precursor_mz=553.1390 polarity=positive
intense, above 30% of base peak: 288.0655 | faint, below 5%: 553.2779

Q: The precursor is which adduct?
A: [2M+Na]+
Q: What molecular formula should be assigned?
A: C13H12FNO4
Q: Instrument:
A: Bruker timsTOF Pro 2
Q: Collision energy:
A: 20/40/60 eV combined
Q: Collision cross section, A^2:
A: 219.9
